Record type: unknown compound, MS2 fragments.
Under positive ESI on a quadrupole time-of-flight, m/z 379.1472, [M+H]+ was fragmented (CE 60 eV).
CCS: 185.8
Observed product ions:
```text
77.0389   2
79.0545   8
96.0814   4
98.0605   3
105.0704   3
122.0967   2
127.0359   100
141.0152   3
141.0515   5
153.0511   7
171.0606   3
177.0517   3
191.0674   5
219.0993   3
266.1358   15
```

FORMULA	C19H20F2N2O4
SMILES	C12CCC(CC(O)(Cc3ccc(F)cc3F)C1)N2Cc1nc(C(=O)O)co1
